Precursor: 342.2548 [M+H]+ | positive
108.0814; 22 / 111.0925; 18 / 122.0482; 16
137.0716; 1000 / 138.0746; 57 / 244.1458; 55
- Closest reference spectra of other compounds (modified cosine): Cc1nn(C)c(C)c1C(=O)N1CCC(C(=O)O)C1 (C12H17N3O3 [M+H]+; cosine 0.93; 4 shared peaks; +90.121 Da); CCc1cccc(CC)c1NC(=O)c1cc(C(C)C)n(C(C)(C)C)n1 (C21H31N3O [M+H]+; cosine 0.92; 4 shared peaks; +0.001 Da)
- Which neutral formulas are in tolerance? C18H32FN3O2 (-1.0 ppm), C21H31N3O (+2.4 ppm), C14H28FN9 (+6.9 ppm); 12 CHNOPSFCl formulas within 10 ppm
- What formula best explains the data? C21H31N3O
- Putative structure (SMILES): Cc1cccc(C(C)C)c1NC(=O)c1cc(C(C)C)n(C(C)(C)C)n1
- Which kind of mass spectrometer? Bruker timsTOF Pro 2
- Collision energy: 40 eV
- CCS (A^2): 190.7
